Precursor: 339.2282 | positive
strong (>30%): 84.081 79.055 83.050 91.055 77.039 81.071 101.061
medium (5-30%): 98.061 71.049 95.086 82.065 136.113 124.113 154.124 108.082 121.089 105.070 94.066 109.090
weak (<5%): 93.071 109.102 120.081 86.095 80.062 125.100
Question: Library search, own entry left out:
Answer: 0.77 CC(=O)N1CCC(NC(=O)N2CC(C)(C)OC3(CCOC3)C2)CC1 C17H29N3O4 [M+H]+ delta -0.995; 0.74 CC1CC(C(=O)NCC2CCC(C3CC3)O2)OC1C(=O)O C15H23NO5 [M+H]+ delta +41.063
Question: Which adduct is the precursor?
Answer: [M+H]+
Question: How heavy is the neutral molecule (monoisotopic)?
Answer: 338.2206
Question: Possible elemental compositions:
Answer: C18H30N2O4 (+1.1 ppm), C18H33ClF2O (+6.3 ppm), C21H32ClF (+9.7 ppm); 24 CHNOPSFCl formulas within 10 ppm
Question: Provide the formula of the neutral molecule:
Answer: C18H30N2O4
Question: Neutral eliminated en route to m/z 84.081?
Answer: C13H21NO4
Question: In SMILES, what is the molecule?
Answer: CC1(C)CN(C(=O)NC2CCOC3(CCC3)C2)CC2(CCOC2)O1
Question: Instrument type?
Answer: Bruker timsTOF Pro 2
Question: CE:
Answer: 60 eV
Question: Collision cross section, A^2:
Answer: 180.7
